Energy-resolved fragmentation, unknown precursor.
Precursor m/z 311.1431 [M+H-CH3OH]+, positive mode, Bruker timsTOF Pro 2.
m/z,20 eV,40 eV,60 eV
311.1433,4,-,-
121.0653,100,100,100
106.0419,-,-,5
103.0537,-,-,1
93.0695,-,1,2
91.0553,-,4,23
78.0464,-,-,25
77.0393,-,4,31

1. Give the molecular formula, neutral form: C16H26N2O4S
2. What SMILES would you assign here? C1CCN(S(=O)(=O)CCOC)CCN1Cc1ccc(OC)cc1
